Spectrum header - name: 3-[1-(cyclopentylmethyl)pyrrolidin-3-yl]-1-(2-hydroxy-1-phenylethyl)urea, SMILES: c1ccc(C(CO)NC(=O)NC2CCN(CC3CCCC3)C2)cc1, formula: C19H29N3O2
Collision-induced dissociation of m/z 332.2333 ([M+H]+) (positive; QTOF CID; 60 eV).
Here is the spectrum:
high (30-100%): 103.0545 77.0385 70.0650
mid (5-30%): 152.1434 84.0806 83.0853 79.0541
